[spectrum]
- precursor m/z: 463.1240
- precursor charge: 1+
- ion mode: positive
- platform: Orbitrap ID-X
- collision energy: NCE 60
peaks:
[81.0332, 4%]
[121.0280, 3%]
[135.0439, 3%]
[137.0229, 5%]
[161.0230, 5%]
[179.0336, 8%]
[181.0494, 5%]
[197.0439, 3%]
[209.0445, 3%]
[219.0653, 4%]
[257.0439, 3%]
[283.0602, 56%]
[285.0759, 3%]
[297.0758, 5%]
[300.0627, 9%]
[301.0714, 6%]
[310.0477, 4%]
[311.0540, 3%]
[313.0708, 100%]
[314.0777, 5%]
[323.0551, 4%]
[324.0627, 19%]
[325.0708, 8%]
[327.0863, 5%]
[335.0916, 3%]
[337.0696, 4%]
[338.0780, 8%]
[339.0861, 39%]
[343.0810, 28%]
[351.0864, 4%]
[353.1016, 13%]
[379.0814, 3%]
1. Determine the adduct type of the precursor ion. [M+H]+
2. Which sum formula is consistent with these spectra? C22H22O11
3. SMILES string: COc1cc2oc(-c3ccc(O)c(O)c3)cc(=O)c2c(O)c1C1OC(CO)C(O)C(O)C1O
4. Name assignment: Swertiajaponin
5. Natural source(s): Swertia japonica, Swertia leducii, Knautia montana, Cephalaria leucantha, among others
